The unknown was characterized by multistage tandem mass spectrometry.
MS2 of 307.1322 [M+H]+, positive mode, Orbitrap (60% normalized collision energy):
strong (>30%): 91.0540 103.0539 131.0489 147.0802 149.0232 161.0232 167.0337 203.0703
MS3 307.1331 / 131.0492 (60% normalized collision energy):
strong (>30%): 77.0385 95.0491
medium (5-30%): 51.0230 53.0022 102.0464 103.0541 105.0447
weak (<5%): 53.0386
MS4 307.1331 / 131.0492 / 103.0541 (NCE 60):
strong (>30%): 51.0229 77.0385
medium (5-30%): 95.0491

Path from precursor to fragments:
C20H19O3+, minus C11H12O2 gives C9H7O+, minus CO gives C8H7+
1. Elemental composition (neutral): C20H18O3
2. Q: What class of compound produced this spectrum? Chalcones and dihydrochalcones
3. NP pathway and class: Shikimates and Phenylpropanoids / Flavonoids
4. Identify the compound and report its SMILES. CC1(C)C=Cc2c(ccc(C(=O)C=Cc3ccccc3)c2O)O1
5. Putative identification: lonchocarpin
6. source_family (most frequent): Fabaceae
